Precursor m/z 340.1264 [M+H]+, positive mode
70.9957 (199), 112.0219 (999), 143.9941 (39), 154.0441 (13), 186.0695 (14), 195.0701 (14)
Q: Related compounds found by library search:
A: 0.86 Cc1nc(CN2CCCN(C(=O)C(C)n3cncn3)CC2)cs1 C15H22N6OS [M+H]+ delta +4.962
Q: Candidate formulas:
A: C15H27Cl2NOS (+0.2 ppm), C14H21N5OS2 (+1.1 ppm), C12H23FN3O3PS (+2.8 ppm), C19H18FN3S (-4.2 ppm); 62 CHNOPSFCl formulas within 10 ppm
Q: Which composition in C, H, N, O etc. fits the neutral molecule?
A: C14H21N5OS2
Q: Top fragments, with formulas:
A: 112.0219 C5H6NS+
Q: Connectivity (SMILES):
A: COCCc1nsc(N2CCN(Cc3csc(C)n3)CC2)n1
Q: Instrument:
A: Bruker timsTOF Pro 2
Q: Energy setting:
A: 40 eV
Q: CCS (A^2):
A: 182.8
